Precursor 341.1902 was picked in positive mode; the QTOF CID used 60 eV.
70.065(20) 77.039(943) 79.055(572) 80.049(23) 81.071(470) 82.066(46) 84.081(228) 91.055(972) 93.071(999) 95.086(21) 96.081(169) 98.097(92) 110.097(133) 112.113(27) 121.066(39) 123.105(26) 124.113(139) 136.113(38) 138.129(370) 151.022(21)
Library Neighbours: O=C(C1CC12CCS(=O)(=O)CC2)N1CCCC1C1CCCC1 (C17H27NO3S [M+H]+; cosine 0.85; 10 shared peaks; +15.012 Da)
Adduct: [M+H]+
Neutral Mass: 340.1821
Candidate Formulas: C15H22F2N6O (+1.8 ppm), C17H28N2O3S (+2.5 ppm), C17H28F4S (-5.5 ppm), C17H31ClF2S (+7.7 ppm); 40 CHNOPSFCl formulas within 10 ppm
Formula: C17H28N2O3S
Fragments: 93.071 C7H9+; 91.055 C7H7+; 77.039 C6H5+
Groups: amide, sulfone, tertiary amine, piperidine
Smiles: O=C(NCC1CCCCN1C1CC1)C1CC12CCS(=O)(=O)CC2
